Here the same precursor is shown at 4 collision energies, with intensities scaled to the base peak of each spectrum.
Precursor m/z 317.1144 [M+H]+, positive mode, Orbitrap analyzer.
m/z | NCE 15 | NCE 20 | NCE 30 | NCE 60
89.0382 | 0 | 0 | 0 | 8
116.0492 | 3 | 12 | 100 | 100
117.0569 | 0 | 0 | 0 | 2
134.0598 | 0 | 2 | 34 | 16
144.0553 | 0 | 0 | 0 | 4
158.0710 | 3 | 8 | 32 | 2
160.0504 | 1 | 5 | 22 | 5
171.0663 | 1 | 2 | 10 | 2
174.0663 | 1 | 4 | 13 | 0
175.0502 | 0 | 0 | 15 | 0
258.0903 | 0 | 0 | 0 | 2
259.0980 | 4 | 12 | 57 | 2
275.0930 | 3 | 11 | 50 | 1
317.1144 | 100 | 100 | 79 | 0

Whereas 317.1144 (C17H13N6O+) is the most intense fragment under gentle conditions, 116.0492 (C8H6N+) prevails under harsh ones.
1. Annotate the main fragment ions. 275.0930 C16H11N4O+, 259.0980 C16H11N4+, 171.0663 C9H7N4+, 116.0492 C8H6N+
2. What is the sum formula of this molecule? C17H12N6O
3. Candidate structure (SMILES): N#Cc1ccccc1Cn1c(-c2nonc2N)nc2ccccc21
4. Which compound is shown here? 2-[2-(4-Amino-furazan-3-yl)-benzoimidazol-1-ylmethyl]-benzonitrile
